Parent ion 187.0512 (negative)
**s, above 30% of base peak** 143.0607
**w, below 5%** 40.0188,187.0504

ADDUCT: [M-H]-
CANDIDATE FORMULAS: C10H8N2O2 (-0.5 ppm), C7H12ClF3 (+2.7 ppm), C5H9ClN6 (+4.0 ppm)
FORMULA: C10H8N2O2
PRECURSOR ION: C10H7N2O2-
SMILES: O=C(O)c1ccccc1-c1ncc[nH]1
NAME: 2-(1H-imidazol-2-yl)benzoic acid
INSTRUMENT: Orbitrap ID-X
COLLISION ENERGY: NCE 30
